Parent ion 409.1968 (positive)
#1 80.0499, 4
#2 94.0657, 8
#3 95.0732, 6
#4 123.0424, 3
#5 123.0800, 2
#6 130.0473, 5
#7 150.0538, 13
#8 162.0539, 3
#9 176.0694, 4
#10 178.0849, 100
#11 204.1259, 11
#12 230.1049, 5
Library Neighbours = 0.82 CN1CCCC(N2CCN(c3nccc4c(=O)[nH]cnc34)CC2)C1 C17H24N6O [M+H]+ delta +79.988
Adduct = [M+H]+
Candidate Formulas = C19H23F3N6O (+2.4 ppm), C18H33ClF4OS (+4.5 ppm), C16H32N4O4S2 (+7.4 ppm), C26H29ClO2 (+9.6 ppm); 116 CHNOPSFCl formulas within 10 ppm
Formula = C19H23F3N6O
Smiles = Cc1cc(C)nc(-n2nc(C)cc2NC(=O)CN2CCCC3C2C3C(F)(F)F)n1
Instrument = Bruker timsTOF Pro 2
Collision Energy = 60 eV
Ccs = 191.8
